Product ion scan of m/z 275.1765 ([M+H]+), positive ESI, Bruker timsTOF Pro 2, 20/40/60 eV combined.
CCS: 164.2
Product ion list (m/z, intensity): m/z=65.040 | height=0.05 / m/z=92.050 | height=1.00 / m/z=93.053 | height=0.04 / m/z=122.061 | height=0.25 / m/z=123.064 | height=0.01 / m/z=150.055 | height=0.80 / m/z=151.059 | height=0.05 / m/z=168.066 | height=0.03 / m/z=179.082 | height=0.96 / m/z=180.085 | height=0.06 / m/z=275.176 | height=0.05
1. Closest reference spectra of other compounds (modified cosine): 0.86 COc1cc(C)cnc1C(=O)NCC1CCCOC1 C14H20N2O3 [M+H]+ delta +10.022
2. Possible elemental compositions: C9H22N8S (+1.5 ppm), C14H27O3P (-2.0 ppm), C15H27ClO2 (-2.7 ppm), C16H22N2O2 (+4.0 ppm), C11H22F4N2O (+8.7 ppm); 10 CHNOPSFCl formulas within 10 ppm
3. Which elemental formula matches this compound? C16H22N2O2
4. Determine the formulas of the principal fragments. 179.082 C9H11N2O2+, 150.055 C8H8NO2+, 122.061 C7H8NO+, 92.050 C6H6N+, 65.040 C5H5+
5. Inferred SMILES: COc1cc(C)cnc1C(=O)N1CC(C)(C)C1C1CC1
